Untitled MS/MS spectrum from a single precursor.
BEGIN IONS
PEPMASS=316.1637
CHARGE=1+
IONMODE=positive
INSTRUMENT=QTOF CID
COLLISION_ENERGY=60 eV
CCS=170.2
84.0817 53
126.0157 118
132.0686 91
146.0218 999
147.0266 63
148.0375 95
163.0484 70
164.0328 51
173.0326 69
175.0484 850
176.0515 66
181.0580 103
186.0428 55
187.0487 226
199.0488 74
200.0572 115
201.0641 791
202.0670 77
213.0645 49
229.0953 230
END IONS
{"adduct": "[M+H]+", "fragments": "229.0953 C11H12F3N2+; 201.0641 C9H8F3N2+; 200.0572 C9H7F3N2+; 187.0487 C8H6F3N2+; 175.0484 C7H6F3N2+; 148.0375 C6H5F3N+; 146.0218 C6H3F3N+; 132.0686 C8H8N2+", "diagnostic_ions": "84.0817 = tetrahydropyridinium (piperidine type)", "formula": "C15H20F3N3O", "groups": "amide, aniline nitrogen, pyridine, piperidine, trifluoromethyl", "smiles": "FC(F)(F)c1ccnc(N2CCCC(NC(=O)CCC)C2)c1"}
